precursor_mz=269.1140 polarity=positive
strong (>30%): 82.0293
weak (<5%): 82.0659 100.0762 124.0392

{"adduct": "[M+H]+", "formula": "C12H16N2O5", "precursor_ion": "C12H17N2O5+", "diagnostic_ions": "100.0762 = methylene-morpholinium", "name": "4-(3,5-dimethyl-1,2-oxazole-4-carbonyl)-2-methylmorpholine-2-carboxylic acid", "smiles": "o1nc(C)c(C(=O)N2CCOC(C)(C(=O)O)C2)c1C", "instrument": "Bruker timsTOF Pro 2", "collision_energy": "60 eV"}
